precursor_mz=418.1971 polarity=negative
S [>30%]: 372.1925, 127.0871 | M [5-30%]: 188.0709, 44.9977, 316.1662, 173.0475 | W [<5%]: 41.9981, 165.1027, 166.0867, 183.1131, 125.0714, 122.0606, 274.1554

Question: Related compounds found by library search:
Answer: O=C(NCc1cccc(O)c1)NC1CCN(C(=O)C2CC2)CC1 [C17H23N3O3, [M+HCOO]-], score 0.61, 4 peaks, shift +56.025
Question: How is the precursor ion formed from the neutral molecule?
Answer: [M+HCOO]-
Question: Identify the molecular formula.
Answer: C20H27N3O4
Question: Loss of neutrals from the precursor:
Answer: CH2O2 (formic acid from the adduct) to 372.1925
Question: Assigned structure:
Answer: CCC(=O)N1CCCCC1C(=O)NC1CC(=O)N(c2cccc(OC)c2)C1
Question: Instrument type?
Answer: Orbitrap ID-X
Question: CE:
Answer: merged NCE 15/20/60
